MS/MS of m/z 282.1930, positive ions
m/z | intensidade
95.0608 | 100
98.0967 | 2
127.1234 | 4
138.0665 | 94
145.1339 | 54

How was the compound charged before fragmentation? [M+H]+
Computed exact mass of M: 281.1852
State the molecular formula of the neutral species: C13H23N5O2
What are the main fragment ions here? 145.1339 C7H17N2O+; 138.0665 C6H8N3O+; 127.1234 C7H15N2+; 95.0608 C5H7N2+
Please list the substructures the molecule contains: alcohol; tertiary amine; urea; piperazine; imidazole
Structure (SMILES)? O=C(NCc1nccn1C)N1CCN(CC(C)O)CC1
MS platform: Bruker timsTOF Pro 2
Collision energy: stepped 20/40/60 eV
Collision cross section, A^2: 172.4
